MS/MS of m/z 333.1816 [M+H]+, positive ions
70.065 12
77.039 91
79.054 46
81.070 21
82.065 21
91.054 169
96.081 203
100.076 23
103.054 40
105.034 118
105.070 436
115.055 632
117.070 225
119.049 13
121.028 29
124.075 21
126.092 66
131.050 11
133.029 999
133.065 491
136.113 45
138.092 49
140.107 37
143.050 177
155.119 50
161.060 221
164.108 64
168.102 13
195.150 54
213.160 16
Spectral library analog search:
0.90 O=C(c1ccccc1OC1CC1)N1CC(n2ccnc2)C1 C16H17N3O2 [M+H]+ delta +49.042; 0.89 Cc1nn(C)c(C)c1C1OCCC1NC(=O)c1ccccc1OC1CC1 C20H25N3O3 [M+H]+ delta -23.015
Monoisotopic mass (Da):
332.1736
Identify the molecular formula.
C18H24N2O4
Peak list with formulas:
161.060 C10H9O2+; 143.050 C10H7O+; 133.065 C9H9O+; 133.029 C8H5O2+; 117.070 C9H9+; 115.055 C9H7+; 105.070 C8H9+; 96.081 C6H10N+
Any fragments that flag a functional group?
105.034 = benzoyl; 77.039 = phenyl
Number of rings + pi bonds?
8
Write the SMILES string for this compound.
CNC(=O)CC1(O)CCCN(C(=O)c2ccccc2OC2CC2)C1
Instrument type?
Bruker timsTOF Pro 2
Energy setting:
40 eV
CCS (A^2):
175.4
